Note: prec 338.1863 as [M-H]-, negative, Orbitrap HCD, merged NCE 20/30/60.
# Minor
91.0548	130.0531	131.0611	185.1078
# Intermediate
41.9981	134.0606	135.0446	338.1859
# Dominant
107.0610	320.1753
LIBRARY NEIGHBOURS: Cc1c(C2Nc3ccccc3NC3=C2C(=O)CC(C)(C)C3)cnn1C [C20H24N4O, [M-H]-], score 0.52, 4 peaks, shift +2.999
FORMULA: C20H25N3O2
NEUTRAL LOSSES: H2O (water) to 320.1753
CLASS: Benzenoids > Benzene and substituted derivatives > Anilides
SMILES: Cc1ccc(C(=O)NCCCCCC(=O)Nc2ccccc2N)cc1
